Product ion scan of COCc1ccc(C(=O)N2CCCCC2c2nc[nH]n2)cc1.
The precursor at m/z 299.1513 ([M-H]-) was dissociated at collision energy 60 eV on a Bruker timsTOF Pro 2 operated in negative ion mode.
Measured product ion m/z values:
(81.033,93) (C5H5O-),
(91.031,5) (C5H3N2-),
(92.052,3) (C6H6N-),
(105.032,4),
(107.046,10),
(107.049,41) (C7H7O-),
(108.057,5) (C5H6N3-),
(118.041,100) (C6H4N3-),
(132.057,13) (C7H6N3-),
(134.072,93) (C7H8N3-),
(149.084,4) (C7H9N4-),
(216.102,3) (C13H14NO2-)
